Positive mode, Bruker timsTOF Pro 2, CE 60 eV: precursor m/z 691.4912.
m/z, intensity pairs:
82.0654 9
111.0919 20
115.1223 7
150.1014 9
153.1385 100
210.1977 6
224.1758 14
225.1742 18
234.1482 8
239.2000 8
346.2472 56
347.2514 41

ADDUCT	[2M+H]+
NEUTRAL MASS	345.2416
FORMULA	C20H31N3O2
NAME	1-[3-(4-ethylpiperazin-1-yl)azetidin-1-yl]-2-(2-methylphenoxy)butan-1-one
SMILES	C1CN(C2CN(C(=O)C(CC)Oc3ccccc3C)C2)CCN1CC
